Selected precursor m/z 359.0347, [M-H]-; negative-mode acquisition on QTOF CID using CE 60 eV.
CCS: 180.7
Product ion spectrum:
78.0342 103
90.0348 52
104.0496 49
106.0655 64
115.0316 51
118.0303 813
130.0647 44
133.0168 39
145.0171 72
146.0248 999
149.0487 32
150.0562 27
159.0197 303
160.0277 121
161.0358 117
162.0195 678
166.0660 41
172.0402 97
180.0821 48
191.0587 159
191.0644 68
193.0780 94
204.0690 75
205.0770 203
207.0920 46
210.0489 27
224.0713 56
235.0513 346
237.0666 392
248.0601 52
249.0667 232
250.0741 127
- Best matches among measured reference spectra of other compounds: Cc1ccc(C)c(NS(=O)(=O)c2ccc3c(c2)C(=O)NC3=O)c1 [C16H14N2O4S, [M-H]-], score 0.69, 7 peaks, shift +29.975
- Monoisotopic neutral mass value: 360.0416
- Molecular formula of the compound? C16H12N2O6S
- MS2 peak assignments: 146.0248 C8H4NO2-; 118.0303 C7H4NO-; 106.0655 C7H8N-; 104.0496 C7H6N-; 90.0348 C6H4N-
- What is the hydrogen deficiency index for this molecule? 12
- Substructures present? carboxylic acid, imide, aniline nitrogen, sulfonamide, benzene ring
- Top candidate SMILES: O=C(O)Cc1ccc(NS(=O)(=O)c2ccc3c(c2)C(=O)NC3=O)cc1
